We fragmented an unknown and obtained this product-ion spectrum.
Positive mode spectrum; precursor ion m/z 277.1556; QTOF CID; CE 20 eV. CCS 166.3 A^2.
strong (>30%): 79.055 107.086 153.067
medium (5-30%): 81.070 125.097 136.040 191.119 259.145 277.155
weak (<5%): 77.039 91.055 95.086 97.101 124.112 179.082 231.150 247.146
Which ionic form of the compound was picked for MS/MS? [M+H]+. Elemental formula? C15H20N2O3. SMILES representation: O=C(NC1CCOC12CCCC2)c1cc(C2CC2)on1.
